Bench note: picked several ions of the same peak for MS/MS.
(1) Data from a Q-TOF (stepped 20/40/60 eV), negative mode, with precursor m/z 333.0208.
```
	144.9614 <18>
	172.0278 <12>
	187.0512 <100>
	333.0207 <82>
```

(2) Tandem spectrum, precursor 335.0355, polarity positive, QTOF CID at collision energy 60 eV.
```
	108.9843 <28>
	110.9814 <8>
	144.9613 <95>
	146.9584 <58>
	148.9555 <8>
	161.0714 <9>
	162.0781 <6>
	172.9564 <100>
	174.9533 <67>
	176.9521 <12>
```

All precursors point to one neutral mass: 334.0281 from 333.0208 as [M-H]-, 334.0282 from 335.0355 as [M+H]+.
formula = C16H12Cl2N2O2
fragments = from the [M+H]+ precursor, 172.9564 C7H3Cl2O+; 162.0781 C9H10N2O+; 161.0714 C9H9N2O+; 144.9613 C6H3Cl2+; 108.9843 C6H2Cl+
name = 2,4-dichloro-N-(2-methyl-3-oxo-2,3-dihydro-1H-isoindol-5-yl)benzamide
smiles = c1cc(C(=O)Nc2ccc3c(c2)C(=O)N(C)C3)c(Cl)cc1Cl
